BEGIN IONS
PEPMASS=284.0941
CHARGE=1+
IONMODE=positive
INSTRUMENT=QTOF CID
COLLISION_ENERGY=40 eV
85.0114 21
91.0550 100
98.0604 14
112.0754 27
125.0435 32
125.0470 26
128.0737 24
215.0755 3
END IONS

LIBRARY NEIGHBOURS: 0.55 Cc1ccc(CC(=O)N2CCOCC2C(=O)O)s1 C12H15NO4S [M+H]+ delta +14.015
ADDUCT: [M+H-CH3OH]+
FORMULA: C14H21NO5S
FRAGMENTS: 112.0754 C6H10NO+; 98.0604 C5H8NO+; 91.0550 C7H7+
GROUPS: methoxy; sulfonamide; benzene ring; morpholine
SMILES: COCc1cccc(S(=O)(=O)N2CCOC(COC)C2)c1
NAME: 2-(methoxymethyl)-4-[3-(methoxymethyl)benzenesulfonyl]morpholine
